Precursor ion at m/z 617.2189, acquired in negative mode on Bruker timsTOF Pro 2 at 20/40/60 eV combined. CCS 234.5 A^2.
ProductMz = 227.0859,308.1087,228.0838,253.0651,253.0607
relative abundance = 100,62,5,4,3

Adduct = [2M-H]-
Formula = C14H19N3O3S
Groups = sulfonamide, urea, benzene ring, alkyne
Smiles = C#CCNC(=O)NCCNS(=O)(=O)c1cc(C)ccc1C
